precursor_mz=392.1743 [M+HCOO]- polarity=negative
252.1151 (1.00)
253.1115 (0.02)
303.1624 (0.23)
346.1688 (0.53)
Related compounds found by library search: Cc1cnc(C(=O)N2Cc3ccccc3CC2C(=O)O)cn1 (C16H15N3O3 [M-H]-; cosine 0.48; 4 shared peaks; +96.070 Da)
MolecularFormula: C17H22FN5O2
Exercise: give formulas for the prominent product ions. 346.1688 C17H21FN5O2-; 252.1151 C12H15FN3O2-
SMILES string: COc1cc(N2CCN(C(=O)NCc3c[nH]nc3C)CC2)ccc1F
Instrument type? Bruker timsTOF Pro 2
CE: 20 eV
Collision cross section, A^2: 277.1
